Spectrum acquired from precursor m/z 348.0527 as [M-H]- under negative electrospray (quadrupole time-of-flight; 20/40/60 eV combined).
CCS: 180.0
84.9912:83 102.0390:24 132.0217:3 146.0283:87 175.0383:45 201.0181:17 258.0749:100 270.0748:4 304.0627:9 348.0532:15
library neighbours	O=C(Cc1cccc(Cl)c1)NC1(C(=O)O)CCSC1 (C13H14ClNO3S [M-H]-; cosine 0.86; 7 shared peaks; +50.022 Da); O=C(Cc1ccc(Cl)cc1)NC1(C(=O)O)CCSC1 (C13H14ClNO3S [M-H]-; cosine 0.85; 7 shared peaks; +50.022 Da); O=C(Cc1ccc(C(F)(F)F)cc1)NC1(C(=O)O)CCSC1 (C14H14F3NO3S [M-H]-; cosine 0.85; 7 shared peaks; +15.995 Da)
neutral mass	349.0596
formula	C14H14F3NO4S
smiles	O=C(Cc1ccc(OC(F)(F)F)cc1)NC1(C(=O)O)CCSC1
